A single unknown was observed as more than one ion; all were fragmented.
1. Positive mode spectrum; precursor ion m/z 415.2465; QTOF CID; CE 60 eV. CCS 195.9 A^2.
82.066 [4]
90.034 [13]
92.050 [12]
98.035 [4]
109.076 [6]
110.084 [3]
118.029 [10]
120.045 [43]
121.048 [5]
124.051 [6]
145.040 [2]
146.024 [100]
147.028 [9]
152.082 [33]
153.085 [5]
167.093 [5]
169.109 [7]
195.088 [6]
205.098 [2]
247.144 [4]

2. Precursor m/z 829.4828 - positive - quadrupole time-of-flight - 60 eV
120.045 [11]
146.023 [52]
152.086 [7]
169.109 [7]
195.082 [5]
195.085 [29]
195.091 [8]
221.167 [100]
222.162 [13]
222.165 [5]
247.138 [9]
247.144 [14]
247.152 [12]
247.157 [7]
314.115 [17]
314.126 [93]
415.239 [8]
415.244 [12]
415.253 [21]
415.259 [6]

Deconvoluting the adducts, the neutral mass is 414.2392 from 415.2465 as [M+H]+, 414.2378 from 829.4828 as [2M+H]+.
formula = C21H30N6O3
fragments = from the [M+H]+ precursor, 152.082 C7H10N3O+, 146.024 C8H4NO2+, 120.045 C7H6NO+, 92.050 C6H6N+, 90.034 C6H4N+
smiles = c1(=O)nc(C2CCN(C(=O)Nc3ccc(C(=O)N(CCC)CCC)cc3)CC2)[nH][nH]1
